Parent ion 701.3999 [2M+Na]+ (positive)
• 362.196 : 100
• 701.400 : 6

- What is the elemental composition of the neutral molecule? C19H25N5O
- Which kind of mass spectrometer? Bruker timsTOF Pro 2
- Collision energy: 20 eV
- Collision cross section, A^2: 278.4
